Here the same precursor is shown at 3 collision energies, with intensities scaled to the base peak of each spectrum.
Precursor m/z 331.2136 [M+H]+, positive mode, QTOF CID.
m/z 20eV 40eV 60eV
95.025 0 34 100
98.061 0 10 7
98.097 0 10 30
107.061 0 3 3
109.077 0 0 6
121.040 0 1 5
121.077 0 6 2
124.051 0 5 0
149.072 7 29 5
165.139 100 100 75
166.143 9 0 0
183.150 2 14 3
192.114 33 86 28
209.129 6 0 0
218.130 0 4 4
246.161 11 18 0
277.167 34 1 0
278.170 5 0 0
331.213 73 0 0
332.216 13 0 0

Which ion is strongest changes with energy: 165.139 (C10H17N2+) at the low end, 95.025 (C4H3N2O+) at the high end.
Q: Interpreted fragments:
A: 277.167 C14H21N4O2+, 246.161 C14H20N3O+, 192.114 C10H14N3O+, 183.150 C10H19N2O+, 165.139 C10H17N2+, 149.072 C8H9N2O+, 98.097 C6H12N+, 98.061 C5H8NO+
Q: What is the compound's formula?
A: C18H26N4O2
Q: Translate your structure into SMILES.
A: O=C1CCCN1CC1CCCCN1C(=O)c1ccnn1C1CCC1
